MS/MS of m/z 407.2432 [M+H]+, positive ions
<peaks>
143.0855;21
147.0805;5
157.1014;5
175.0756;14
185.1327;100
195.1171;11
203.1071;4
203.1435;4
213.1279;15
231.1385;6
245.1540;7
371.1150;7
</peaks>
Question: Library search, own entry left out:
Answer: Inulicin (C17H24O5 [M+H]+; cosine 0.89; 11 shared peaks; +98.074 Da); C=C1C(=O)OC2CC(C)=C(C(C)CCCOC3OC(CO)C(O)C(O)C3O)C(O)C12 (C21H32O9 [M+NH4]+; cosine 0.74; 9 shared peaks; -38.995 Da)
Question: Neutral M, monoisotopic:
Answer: 406.2355
Question: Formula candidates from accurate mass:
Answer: C23H34O6 (+0.9 ppm), C24H38OS2 (-1.2 ppm), C18H35ClF4N2O (-3.6 ppm), C24H35FO2S (+4.3 ppm), C16H31FN6O5 (+4.7 ppm); 31 CHNOPSFCl formulas within 5 ppm
Question: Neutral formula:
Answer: C23H34O6
Question: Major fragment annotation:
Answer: 245.1540 C16H21O2+, 213.1279 C15H17O+, 185.1327 C14H17+, 175.0756 C11H11O2+, 143.0855 C11H11+
Question: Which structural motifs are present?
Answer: ester; lactone
Question: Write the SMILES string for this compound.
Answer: C=C1C(=O)OC2CC(C)=C(C(C)CCCOC(C)=O)C(OC(=O)CC(C)CC)C12
Question: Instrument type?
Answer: Orbitrap ID-X
Question: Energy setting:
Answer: 20% (normalized)
